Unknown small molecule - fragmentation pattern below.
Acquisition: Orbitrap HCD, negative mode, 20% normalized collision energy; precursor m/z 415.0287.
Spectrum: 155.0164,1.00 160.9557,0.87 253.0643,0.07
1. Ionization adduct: [M-H]-
2. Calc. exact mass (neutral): 416.0364
3. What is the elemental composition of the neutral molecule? C17H18Cl2N2O4S
4. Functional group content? amide, sulfonamide, benzene ring, aryl chloride
5. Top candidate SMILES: C(COc1ccc(Cl)cc1Cl)CC(=O)NNS(=O)(=O)c1ccc(C)cc1
